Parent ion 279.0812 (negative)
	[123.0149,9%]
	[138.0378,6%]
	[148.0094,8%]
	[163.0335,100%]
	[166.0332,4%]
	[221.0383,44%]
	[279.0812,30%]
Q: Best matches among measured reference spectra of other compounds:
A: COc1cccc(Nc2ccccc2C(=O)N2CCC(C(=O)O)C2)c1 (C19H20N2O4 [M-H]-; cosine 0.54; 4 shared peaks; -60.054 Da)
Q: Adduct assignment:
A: [M-H]-
Q: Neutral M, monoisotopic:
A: 280.0882
Q: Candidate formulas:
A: C13H16N2O3S (+1.1 ppm), C12H21ClO3S (-5.4 ppm), C8H16F4N2O2S (+5.8 ppm); 35 CHNOPSFCl formulas within 10 ppm
Q: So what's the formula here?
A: C13H16N2O3S
Q: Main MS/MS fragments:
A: 221.0383 C10H9N2O2S-; 163.0335 C8H7N2S-
Q: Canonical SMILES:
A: CC(C)(O)C(O)C(=O)N=c1sc2ccccc2n1C
Q: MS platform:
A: Bruker timsTOF Pro 2
Q: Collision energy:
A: 20/40/60 eV combined
Q: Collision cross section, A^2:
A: 159.5
